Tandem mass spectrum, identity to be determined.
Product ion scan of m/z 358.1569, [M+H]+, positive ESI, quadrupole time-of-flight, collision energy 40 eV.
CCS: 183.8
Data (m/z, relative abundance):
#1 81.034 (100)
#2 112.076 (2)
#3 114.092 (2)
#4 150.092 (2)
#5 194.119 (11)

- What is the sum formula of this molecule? C19H20FN3O3
- Proposed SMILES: Fc1ccccc1-c1noc(CN(Cc2ccco2)CC2CCCO2)n1
